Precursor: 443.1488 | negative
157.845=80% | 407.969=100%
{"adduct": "[M+Cl]-", "candidate_formulas": "C22H24N4O4 (-0.9 ppm), C13H30ClFN4O7 (+1.7 ppm), C12H30FN4O8P (+2.1 ppm), C23H25FN4S (+2.5 ppm), C16H29ClN4O6 (+4.5 ppm); 63 CHNOPSFCl formulas within 5 ppm", "formula": "C22H24N4O4", "instrument": "Orbitrap ID-X", "collision_energy": "NCE 15/20/60 merged"}
